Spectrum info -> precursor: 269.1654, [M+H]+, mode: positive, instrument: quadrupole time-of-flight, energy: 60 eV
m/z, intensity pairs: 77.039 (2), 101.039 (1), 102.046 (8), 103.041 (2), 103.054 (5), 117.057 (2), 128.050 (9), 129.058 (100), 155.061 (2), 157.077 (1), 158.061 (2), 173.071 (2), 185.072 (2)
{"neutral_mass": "268.1576", "formula": "C17H20N2O", "smiles": "CC(C)(CNC(=O)c1cccc2cnccc12)C1CC1"}
